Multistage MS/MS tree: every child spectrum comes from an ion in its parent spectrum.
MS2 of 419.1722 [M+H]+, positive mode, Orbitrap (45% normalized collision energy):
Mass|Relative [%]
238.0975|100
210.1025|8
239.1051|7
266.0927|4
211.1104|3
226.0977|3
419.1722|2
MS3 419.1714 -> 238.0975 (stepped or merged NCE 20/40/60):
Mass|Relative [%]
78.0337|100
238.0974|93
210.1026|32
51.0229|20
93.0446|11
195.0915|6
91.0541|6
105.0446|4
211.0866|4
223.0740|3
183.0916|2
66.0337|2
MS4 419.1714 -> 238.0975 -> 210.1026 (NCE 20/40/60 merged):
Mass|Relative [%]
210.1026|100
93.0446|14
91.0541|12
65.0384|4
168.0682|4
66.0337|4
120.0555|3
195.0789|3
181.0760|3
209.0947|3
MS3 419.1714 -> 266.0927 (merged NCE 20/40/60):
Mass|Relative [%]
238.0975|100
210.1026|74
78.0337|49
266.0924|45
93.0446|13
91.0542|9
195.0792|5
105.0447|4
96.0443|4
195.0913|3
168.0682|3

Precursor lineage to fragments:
C23H23N4O4+ -(C9H11NO3)-> C14H12N3O+ -(CO)-> C13H12N3+
C23H23N4O4+ -(C8H11NO2)-> C15H12N3O2+
- What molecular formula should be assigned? C23H22N4O4
- Resolved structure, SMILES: c1(-n2c(=O)n(CC(=O)Nc3cc(OC)ccc3OC)c3cccnc32)ccc(C)cc1
- Molecule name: N-(2,5-DIMETHOXYPHENYL)-2-[3-(4-METHYLPHENYL)-2-OXO-1H,2H,3H-IMIDAZO[4,5-B]PYRIDIN-1-YL]ACETAMIDE
